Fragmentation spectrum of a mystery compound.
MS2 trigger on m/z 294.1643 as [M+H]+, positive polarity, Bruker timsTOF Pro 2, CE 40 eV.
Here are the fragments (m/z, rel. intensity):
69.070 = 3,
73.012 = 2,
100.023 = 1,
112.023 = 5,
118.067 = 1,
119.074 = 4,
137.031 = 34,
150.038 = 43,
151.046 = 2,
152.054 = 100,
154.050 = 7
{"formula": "C15H23N3OS", "groups": "urea, thiazole", "smiles": "Cc1cnc(C(NC(=O)N(C)C(C)C2CC2)C2CC2)s1"}
